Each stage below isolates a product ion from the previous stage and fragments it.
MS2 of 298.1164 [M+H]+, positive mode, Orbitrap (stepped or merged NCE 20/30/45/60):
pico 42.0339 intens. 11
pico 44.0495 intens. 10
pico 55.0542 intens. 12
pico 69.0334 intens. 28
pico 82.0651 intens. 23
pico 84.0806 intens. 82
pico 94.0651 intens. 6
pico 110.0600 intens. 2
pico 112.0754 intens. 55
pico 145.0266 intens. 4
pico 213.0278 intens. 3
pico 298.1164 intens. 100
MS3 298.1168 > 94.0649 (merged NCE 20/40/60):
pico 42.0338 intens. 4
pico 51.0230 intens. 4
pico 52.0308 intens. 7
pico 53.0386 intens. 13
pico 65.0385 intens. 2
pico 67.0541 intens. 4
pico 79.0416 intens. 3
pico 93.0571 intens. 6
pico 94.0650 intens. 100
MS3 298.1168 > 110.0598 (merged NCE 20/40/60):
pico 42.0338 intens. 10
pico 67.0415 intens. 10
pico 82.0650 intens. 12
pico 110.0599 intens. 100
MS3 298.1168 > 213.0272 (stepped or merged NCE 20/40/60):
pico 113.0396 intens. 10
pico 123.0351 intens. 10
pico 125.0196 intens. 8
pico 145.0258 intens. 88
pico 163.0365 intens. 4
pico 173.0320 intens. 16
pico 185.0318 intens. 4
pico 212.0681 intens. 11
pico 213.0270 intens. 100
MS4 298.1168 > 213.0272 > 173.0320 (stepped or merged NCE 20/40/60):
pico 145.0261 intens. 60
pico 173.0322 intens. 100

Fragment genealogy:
C14H15F3N3O+ -(C5H11N)-> C9H4F3N2O+ -(C2O)-> C7H4F3N2+
FORMULA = C14H14F3N3O
SMILES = CN1CCC(c2nc(-c3cccc(C(F)(F)F)c3)no2)C1
